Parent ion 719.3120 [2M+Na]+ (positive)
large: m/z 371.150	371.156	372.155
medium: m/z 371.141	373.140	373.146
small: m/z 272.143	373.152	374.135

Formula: C17H24N4O2S
Instrument: Bruker timsTOF Pro 2
Collision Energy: 60 eV
Ccs: 262.1
